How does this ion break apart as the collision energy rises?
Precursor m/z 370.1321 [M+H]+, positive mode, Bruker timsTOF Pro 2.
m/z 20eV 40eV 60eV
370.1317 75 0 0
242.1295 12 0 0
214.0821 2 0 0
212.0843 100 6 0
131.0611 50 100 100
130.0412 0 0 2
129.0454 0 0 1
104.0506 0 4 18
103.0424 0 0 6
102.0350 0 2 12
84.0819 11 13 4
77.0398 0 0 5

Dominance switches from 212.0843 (C11H15ClNO+) to 131.0611 (C8H7N2+) across the collision energy range.
Fragments: 242.1295 C14H16N3O+, 212.0843 C11H15ClNO+, 131.0611 C8H7N2+, 104.0506 C7H6N+, 102.0350 C7H4N+, 84.0819 C5H10N+
Formula: C20H20ClN3O2
Smiles: N#Cc1cccc(NCC(=O)N2CCC(Oc3ccccc3Cl)CC2)c1
Name: 3-({2-[4-(2-chlorophenoxy)piperidin-1-yl]-2-oxoethyl}amino)benzonitrile
